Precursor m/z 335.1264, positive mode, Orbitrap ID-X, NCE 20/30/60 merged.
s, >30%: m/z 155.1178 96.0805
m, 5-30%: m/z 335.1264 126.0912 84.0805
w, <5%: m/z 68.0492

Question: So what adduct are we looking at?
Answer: [M+H]+
Question: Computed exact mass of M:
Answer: 334.1197
Question: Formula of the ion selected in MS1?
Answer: C16H20ClN4O2+
Question: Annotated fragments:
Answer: 155.1178 C8H15N2O+, 126.0912 C7H12NO+, 96.0805 C6H10N+, 84.0805 C5H10N+
Question: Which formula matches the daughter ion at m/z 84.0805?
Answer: C5H10N+
Question: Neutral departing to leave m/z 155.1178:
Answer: C8H5ClN2O
Question: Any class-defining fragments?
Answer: 84.0805 = tetrahydropyridinium (piperidine type)
Question: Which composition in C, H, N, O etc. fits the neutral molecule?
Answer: C16H19ClN4O2
Question: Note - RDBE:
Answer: 9
Question: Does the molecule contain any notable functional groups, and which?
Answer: amide; tertiary amine; benzene ring; piperidine; aryl chloride
Question: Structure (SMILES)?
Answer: CC(=O)NC1CCCN(Cc2nc(-c3ccc(Cl)cc3)no2)C1
